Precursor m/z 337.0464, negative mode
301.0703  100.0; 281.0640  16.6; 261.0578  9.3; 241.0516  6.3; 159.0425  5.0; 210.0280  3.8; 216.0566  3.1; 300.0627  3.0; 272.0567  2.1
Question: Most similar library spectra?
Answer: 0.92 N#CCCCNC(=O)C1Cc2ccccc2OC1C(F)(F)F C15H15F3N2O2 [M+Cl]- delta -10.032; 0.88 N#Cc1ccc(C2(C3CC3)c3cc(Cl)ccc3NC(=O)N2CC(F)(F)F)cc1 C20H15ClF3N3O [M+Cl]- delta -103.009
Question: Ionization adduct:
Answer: [M+Cl]-
Question: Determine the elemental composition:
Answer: C15H9F3N4
Question: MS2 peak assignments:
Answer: 301.0703 C15H8F3N4-, 281.0640 C15H7F2N4-, 261.0578 C15H6FN4-, 241.0516 C15H5N4-, 216.0566 C14H6N3-
Question: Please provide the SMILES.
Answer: c1ccc2nc(-c3ccc4nc(C(F)(F)F)[nH]c4c3)[nH]c2c1
Question: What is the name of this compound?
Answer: 2-(trifluoromethyl)-5,2'-bis(1H-benzimidazole)
Question: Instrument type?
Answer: Orbitrap ID-X, MSn scans merged into one pseudo-MS2
Question: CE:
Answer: stepped or merged NCE 20/40/45/60
